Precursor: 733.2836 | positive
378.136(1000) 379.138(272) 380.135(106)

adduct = [2M+Na]+
formula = C18H21N5OS
fragments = 378.136 C18H21N5NaOS+
instrument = Bruker timsTOF Pro 2
collision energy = 40 eV
ccs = 259.9
